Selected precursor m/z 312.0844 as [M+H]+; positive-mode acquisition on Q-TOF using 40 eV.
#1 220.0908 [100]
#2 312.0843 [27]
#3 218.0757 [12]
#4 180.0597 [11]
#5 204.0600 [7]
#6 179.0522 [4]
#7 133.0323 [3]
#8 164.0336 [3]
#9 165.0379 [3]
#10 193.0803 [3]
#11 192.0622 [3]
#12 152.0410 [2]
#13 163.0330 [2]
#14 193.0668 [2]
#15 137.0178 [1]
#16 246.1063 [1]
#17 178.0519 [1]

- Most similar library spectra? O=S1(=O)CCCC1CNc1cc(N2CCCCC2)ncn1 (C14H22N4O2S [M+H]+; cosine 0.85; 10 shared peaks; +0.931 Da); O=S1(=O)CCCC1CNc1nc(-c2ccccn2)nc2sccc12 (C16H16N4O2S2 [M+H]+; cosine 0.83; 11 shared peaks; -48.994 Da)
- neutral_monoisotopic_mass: 311.0762
- Candidate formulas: C13H17N3O2S2 (+2.9 ppm), C21H10FNO (+8.0 ppm), C13H11F6NO (+8.5 ppm); 59 CHNOPSFCl formulas within 10 ppm
- What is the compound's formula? C13H17N3O2S2
- To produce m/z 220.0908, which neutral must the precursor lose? C2H4O2S
- Anyone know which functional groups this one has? sulfone; thiophene; pyrimidine
- Structure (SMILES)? CCc1cc2c(NCC3CCS(=O)(=O)C3)ncnc2s1
